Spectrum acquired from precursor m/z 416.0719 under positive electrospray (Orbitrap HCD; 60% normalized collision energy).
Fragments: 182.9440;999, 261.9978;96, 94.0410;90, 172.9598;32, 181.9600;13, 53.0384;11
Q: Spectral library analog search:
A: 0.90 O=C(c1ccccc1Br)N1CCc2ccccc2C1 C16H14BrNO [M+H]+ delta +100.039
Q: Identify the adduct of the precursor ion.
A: [M+H]+
Q: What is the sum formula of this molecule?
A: C18H18BrN5O2
Q: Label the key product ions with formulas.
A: 261.9978 C11H9BrN3+, 182.9440 C7H4BrO+
Q: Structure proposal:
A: CCCc1cc(=O)nc(-n2nc(C)cc2NC(=O)c2ccccc2Br)[nH]1
